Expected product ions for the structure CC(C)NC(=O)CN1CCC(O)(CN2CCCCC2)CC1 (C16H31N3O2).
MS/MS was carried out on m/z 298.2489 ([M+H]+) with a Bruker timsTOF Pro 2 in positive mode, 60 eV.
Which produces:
**> 30 %** 82.066 [C5H8N+], 84.081 [C5H10N+], 94.066 [C6H8N+], 96.081 [C6H10N+], 98.061 [C5H8NO+], 98.097 [C6H12N+], 108.081 [C7H10N+], 110.097 [C7H12N+]
Ion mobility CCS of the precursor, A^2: 175.7
